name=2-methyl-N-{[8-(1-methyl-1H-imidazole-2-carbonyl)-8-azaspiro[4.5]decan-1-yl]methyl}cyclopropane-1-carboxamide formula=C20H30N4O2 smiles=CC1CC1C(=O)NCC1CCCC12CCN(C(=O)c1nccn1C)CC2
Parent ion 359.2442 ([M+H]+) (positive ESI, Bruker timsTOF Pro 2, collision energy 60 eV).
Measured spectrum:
[109.0399,1.00] <C5H5N2O+>,[138.0668,0.15] <C6H8N3O+>,[83.0492,0.15] <C5H7O+>,[195.1501,0.06] <C11H19N2O+>,[93.0700,0.05] <C7H9+>,[79.0542,0.05] <C6H7+>,[152.1441,0.04] <C10H18N+>,[83.0604,0.04] <C4H7N2+>,[107.0858,0.03] <C8H11+>,[91.0541,0.03] <C7H7+>,[260.1759,0.03] <C15H22N3O+>
